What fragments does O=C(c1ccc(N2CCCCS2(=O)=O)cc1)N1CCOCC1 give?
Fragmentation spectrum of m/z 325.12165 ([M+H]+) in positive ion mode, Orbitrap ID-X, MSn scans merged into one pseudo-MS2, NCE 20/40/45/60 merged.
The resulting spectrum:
over 30%: [238.05321 [C11H12NO3S+],325.12142 [C15H21N2O4S+]]
5 to 30%: [132.04427 [C8H6NO+],105.05718 [C7H7N+],104.04934 [C7H6N+],174.09132 [C11H12NO+],91.05408,117.05718 [C8H7N+]]
